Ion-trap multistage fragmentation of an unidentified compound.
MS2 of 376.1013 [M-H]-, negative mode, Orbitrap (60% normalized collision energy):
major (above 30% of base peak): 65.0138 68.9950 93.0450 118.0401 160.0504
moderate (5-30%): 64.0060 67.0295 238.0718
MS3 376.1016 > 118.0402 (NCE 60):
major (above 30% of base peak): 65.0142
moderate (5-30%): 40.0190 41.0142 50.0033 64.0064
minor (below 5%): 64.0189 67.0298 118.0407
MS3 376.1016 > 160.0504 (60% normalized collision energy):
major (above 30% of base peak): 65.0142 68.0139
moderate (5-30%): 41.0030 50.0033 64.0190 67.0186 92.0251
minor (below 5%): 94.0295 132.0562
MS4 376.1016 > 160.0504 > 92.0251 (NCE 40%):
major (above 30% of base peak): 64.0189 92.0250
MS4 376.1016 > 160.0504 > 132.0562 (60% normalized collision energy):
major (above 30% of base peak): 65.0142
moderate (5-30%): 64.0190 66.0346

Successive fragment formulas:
C17H13F3N5O2- -(C9H6N5O2)-> C8H7F3-
What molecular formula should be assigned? C17H14F3N5O2. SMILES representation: O=C(Nc1cccnc1)c1cnn2c1NC(c1ccco1)CC2C(F)(F)F.
